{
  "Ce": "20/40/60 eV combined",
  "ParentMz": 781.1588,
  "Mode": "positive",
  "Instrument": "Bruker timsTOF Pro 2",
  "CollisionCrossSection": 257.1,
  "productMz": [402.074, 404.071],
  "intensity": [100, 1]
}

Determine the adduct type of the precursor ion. [2M+Na]+
MolecularFormula: C16H17N3O6S
